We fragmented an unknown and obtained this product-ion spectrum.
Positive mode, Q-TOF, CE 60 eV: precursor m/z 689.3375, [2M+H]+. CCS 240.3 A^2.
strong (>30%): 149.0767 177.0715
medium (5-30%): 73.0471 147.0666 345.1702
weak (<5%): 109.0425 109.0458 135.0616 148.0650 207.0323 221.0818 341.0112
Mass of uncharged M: 344.1649. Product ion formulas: 177.0715 C11H10FO+; 147.0666 C7H7N4+. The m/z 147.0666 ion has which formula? C7H7N4+. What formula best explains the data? C18H21FN4O2. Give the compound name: 5-(1-{1-[(2-fluorophenyl)methyl]cyclopropanecarbonyl}piperidin-3-yl)-2,3-dihydro-1H-1,2,4-triazol-3-one. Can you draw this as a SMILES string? O=C(N1CCCC(c2nc(=O)[nH][nH]2)C1)C1(Cc2ccccc2F)CC1.
